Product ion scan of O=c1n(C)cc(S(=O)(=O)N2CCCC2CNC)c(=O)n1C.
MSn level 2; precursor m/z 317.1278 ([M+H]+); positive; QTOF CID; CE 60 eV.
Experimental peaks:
strong (>30%): 82.0655 [C5H8N+] 83.0729 [C5H9N+] 203.0131 [C6H7N2O4S+]
medium (5-30%): 98.0966 [C6H12N+] 68.0496 [C4H6N+] 96.0811 [C6H10N+] 70.0653 [C4H8N+] 127.0508 [C5H7N2O2+]
CCS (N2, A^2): 167.9
